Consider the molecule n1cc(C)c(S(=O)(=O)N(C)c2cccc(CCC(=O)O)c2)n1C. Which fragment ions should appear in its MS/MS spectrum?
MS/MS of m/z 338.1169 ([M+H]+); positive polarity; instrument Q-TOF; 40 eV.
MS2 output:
91.0553[2] C7H7+;95.0609[2] C5H7N2+;96.0691[2] C5H8N2+;97.0767[15] C5H9N2+;116.0627[6] C9H8+;
117.0590[3];118.0659[16] C8H8N+;124.0759[5];132.0814[39] C9H10N+;133.0649[6] C9H9O+;
134.0968[14] C9H12N+;136.0761[9] C8H10NO+;160.0762[70] C10H10NO+;161.0389[11];161.0840[100] C10H11NO+;
178.0870[5] C10H12NO2+;179.0945[11] C10H13NO2+;198.1026[2];214.1343[4]
Ion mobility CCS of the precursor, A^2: 167.0
